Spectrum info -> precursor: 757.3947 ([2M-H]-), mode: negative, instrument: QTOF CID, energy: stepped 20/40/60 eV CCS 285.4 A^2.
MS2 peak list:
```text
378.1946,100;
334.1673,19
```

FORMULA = C21H25N5O2
PRECURSOR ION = C42H49N10O4-
SMILES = CC1Cc2c(C(=O)N3CCN(Cc4ccc(C#N)cc4)CC3)n[nH]c2C(C)O1
